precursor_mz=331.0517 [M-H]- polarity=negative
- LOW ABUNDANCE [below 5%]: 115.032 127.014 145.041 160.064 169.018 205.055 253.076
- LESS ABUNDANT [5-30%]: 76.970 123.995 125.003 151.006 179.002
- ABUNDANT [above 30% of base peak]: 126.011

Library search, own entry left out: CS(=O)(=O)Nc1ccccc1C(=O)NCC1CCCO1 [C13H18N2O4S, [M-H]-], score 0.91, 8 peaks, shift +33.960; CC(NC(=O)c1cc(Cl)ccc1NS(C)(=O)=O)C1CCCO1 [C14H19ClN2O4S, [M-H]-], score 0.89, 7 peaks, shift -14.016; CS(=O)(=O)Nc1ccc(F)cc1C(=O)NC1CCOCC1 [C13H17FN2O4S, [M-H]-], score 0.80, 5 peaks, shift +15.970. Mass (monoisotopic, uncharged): 332.0598. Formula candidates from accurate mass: C13H17ClN2O4S (-2.3 ppm), C13H14ClFN2O5 (+4.4 ppm), C15H5FN8O (+5.8 ppm); 100 CHNOPSFCl formulas within 10 ppm. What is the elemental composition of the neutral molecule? C13H17ClN2O4S. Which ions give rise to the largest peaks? 179.002 C8H4ClN2O-; 169.018 C7H6ClN2O-; 151.006 C7H4ClN2-; 126.011 C6H5ClN-; 123.995 C6H3ClN-; 76.970 CHO2S-. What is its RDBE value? 6. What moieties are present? amide; aniline nitrogen; sulfonamide; benzene ring; aryl chloride. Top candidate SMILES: CS(=O)(=O)Nc1ccc(Cl)cc1C(=O)NCC1CCCO1. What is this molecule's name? 5-chloro-2-methanesulfonamido-N-[(oxolan-2-yl)methyl]benzamide. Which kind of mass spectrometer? Bruker timsTOF Pro 2. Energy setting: 60 eV. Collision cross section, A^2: 172.5.
